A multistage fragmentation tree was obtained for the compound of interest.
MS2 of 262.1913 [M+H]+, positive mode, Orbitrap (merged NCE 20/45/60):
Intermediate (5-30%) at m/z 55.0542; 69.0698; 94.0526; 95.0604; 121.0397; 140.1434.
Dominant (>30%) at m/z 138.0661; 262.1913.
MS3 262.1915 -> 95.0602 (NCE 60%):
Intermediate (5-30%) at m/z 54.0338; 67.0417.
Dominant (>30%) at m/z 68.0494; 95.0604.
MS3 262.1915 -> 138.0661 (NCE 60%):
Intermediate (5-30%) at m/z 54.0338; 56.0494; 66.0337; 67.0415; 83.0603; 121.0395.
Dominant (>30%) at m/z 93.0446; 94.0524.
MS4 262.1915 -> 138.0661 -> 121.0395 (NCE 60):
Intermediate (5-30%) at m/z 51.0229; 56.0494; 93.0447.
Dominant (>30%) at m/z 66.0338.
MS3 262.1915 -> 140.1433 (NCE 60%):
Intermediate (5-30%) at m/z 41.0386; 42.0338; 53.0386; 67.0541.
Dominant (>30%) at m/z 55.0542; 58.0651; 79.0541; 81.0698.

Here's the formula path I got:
C15H24N3O+ -(C10H17NO)-> C5H7N2+
C15H24N3O+ -(C9H16)-> C6H8N3O+ -(H3N)-> C6H5N2O+
C15H24N3O+ -(C6H6N2O)-> C9H18N+
Question: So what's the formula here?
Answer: C15H23N3O
Question: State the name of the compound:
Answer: N-(1-cyclohexylpropyl)-2-(pyrimidin-5-yl)acetamide
Question: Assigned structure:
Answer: c1ncc(CC(=O)NC(CC)C2CCCCC2)cn1
